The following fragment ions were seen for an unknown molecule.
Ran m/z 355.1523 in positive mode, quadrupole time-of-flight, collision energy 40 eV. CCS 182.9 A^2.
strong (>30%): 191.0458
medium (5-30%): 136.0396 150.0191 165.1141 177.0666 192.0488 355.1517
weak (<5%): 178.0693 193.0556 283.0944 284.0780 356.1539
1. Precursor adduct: [M+H]+
2. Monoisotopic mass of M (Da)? 354.1440
3. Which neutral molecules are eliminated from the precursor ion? C4H9N (pyrrolidine) to 284.0780
4. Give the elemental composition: C17H18N6O3
5. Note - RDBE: 12
6. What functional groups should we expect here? amide, aniline nitrogen, pyrrolidine, furan, pyrimidine
7. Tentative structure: Cc1oc2ncn(C)c(=O)c2c1C(=O)Nc1cncnc1N1CCCC1
